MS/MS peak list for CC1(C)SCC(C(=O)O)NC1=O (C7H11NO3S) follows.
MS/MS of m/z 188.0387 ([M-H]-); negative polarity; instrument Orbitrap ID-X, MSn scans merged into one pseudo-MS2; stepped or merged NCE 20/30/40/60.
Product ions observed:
tall (over 30%) | 144.0484 [C6H10NOS-]
medium (5 to 30%) | 188.0383 [C7H10NO3S-]; 58.9958 [C2H3S-]; 73.0116 [C3H5S-]; 129.0252 [C5H7NOS-]; 41.9983 [CNO-]; 110.0609 [C6H8NO-]; 86.9909 [C3H3OS-]
